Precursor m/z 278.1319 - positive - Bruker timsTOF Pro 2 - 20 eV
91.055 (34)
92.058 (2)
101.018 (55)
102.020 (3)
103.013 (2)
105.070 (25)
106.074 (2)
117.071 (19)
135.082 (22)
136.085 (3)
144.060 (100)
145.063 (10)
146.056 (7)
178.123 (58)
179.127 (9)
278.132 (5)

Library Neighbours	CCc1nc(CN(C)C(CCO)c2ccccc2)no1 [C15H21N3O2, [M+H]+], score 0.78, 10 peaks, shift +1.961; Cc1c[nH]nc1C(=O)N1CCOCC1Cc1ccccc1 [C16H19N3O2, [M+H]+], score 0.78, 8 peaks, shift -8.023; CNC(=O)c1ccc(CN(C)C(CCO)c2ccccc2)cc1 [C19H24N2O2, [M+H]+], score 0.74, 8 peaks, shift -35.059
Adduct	[M+H]+
Formula	C14H19N3OS
Smiles	Cc1nnc(CN(C)C(CCO)c2ccccc2)s1
